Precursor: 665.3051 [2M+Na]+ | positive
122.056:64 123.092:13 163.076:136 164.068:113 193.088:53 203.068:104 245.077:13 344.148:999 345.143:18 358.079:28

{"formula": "C17H23NO5", "fragments": "164.068 C7H11NNaO2+, 163.076 C10H11O2+, 122.056 C5H9NNaO+", "rdbe": "7", "smiles": "COc1c(C)cc(C(=O)N2CC(OC)CC2CC(=O)O)cc1C", "name": "2-[4-methoxy-1-(4-methoxy-3,5-dimethylbenzoyl)pyrrolidin-2-yl]acetic acid", "instrument": "Bruker timsTOF Pro 2", "collision_energy": "60 eV", "ccs": "256.3"}
